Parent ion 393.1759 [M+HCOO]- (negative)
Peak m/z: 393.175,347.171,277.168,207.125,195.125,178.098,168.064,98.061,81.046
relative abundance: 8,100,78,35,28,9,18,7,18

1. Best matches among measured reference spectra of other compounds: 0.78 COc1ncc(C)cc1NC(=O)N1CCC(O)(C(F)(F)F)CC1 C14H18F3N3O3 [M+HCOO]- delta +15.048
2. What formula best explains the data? C15H23F3N4O2
3. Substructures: alcohol, urea, piperidine, imidazole, trifluoromethyl
4. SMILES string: C(F)(F)(F)C1(O)CCN(C(=O)NCC(C)Cn2ccnc2C)CC1
5. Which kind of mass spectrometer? Bruker timsTOF Pro 2
6. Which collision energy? 20/40/60 eV combined
7. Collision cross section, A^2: 185.0
